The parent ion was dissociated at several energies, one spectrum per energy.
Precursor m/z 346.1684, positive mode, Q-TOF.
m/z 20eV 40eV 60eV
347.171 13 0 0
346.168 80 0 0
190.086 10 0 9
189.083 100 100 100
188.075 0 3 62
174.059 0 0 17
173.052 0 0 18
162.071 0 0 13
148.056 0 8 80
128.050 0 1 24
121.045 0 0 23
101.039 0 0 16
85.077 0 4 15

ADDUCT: [M+H]+
FORMULA: C17H20FN5O2
SMILES: Cn1ccnc1C(NC(=O)CN1CCNC(=O)C1)c1ccc(F)cc1
